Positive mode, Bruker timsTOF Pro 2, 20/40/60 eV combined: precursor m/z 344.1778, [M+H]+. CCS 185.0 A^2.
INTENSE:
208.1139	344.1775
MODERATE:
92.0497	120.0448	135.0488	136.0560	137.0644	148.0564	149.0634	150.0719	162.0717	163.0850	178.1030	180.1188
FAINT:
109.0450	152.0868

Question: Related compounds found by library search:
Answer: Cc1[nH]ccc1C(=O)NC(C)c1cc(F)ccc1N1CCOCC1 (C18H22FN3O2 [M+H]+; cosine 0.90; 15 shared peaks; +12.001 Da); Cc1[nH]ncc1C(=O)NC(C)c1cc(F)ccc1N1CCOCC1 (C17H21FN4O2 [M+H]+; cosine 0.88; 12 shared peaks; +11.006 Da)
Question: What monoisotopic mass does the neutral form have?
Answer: 343.1696
Question: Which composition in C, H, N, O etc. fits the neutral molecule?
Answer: C19H22FN3O2
Question: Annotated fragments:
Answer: 208.1139 C12H15FNO+, 163.0850 C9H11N2O+, 120.0448 C7H6NO+
Question: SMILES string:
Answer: Cc1cncc(C(=O)NC(C)c2cc(F)ccc2N2CCOCC2)c1
